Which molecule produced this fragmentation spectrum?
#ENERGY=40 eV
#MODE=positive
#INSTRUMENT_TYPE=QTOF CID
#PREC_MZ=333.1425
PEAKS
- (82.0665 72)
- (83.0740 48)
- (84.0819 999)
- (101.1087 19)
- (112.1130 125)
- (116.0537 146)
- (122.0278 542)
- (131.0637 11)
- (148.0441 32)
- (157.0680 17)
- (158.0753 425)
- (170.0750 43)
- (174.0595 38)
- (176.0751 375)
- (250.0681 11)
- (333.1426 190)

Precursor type [M+H]+; M(neutral) = 333.1425 - 1.0073 = 332.1352 Da.
Taking C13H24N4O2S2 from the 60 candidates at 10 ppm (+3.5 ppm error, RDBE 4).
Which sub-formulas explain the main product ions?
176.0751 C7H14NO2S+, loss of C6H11N3S
158.0753 C6H12N3S+, loss of C7H13NO2S
122.0278 C3H8NO2S+, loss of C10H17N3S
116.0537 C5H10NS+, loss of C8H15N3O2S
84.0819 C5H10N+, loss of C8H15N3O2S2; tetrahydropyridinium (piperidine type)
These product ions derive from CCS(=O)(=O)N1CCC(Nc2nc(C(C)(C)C)ns2)CC1, molecular formula C13H24N4O2S2.
